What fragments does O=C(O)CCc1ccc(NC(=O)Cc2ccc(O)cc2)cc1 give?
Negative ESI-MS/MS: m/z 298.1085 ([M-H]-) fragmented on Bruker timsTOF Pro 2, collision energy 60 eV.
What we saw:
# large (>30%)
92.0502 [C6H6N-]	118.0667 [C8H8N-]	120.0822 [C8H10N-]
# medium (5-30%)
77.0389 [C6H5-]	105.0347 [C7H5O-]	118.0309 [C7H4NO-]
# small (<5%)
93.0341 [C6H5O-]	132.0206 [C8H4O2-]	133.0315 [C8H5O2-]	134.0372 [C8H6O2-]	145.0534 [C9H7NO-]	146.0625 [C9H8NO-]
